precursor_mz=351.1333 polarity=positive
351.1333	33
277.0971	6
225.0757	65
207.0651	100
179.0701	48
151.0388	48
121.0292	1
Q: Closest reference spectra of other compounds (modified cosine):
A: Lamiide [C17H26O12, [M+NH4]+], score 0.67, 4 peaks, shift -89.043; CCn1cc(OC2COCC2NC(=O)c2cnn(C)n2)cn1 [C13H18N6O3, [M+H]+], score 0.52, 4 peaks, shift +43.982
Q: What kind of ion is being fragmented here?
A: [M+H]+
Q: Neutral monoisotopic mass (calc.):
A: 350.1267
Q: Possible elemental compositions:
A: C8H18F4N8OS (-0.1 ppm), C15H19ClN6O2 (+0.6 ppm), C10H16F2N8O4 (-0.7 ppm), C20H18N2O4 (-1.8 ppm), C13H18N8O2S (-3.8 ppm); 41 CHNOPSFCl formulas within 5 ppm
Q: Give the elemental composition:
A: C20H18N2O4
Q: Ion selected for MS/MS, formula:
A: C20H19N2O4+
Q: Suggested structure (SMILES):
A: c1(C(=O)c2cnn(-c3ccccc3)c2)ccccc1OCC(=O)OCC
Q: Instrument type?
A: Orbitrap ID-X
Q: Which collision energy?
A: 15% (normalized)
